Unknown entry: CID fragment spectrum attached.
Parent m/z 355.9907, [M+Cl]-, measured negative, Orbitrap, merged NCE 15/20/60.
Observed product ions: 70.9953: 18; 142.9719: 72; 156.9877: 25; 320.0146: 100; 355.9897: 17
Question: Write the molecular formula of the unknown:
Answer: C15H12ClNO3S
Question: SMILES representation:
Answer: O=C(CSc1ccc(Cl)cc1)Nc1ccc2c(c1)OCO2
Question: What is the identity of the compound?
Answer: N-(1,3-benzodioxol-5-yl)-2-[(4-chlorophenyl)sulfanyl]acetamide
